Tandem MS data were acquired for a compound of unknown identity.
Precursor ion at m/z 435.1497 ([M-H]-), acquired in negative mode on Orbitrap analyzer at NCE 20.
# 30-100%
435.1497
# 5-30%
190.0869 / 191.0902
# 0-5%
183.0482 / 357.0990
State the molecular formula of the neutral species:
C23H24N4O3S
Can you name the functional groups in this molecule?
methoxy; aniline nitrogen; sulfonamide; benzene ring; imidazole
Which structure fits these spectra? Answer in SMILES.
COc1ccc2nc(-c3ccc(C)c(NS(=O)(=O)c4cc(C)c(C)cc4C)c3)cn2n1
